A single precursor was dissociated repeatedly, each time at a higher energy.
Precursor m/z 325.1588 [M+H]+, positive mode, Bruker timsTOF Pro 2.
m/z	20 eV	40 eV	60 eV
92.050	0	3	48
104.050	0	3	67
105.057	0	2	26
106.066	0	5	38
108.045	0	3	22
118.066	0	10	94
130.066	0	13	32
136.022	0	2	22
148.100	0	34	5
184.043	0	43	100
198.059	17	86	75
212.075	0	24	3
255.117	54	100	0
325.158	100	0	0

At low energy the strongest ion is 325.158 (C16H25N2O3S+), but at high energy 184.043 (C8H10NO2S+) outgrows it.
Which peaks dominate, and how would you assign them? 255.117 C12H19N2O2S+; 212.075 C10H14NO2S+; 198.059 C9H12NO2S+; 184.043 C8H10NO2S+; 136.022 C7H6NS+; 130.066 C9H8N+; 118.066 C8H8N+; 108.045 C6H6NO+. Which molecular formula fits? C16H24N2O3S. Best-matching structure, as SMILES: CC(C)C(=O)N1CCCN(c2ccccc2S(C)(=O)=O)CC1.
